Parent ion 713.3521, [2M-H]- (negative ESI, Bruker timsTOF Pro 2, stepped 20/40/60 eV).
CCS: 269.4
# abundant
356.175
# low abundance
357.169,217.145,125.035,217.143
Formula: C18H23N5O3
Name: 3-cyclopropyl-5-[(3R,4R)-4-cyclopropyl-1-(3-ethoxy-1,2-oxazole-5-carbonyl)pyrrolidin-3-yl]-1H-1,2,4-triazole
Smiles: CCOc1cc(C(=O)N2CC(c3nc(C4CC4)n[nH]3)C(C3CC3)C2)on1
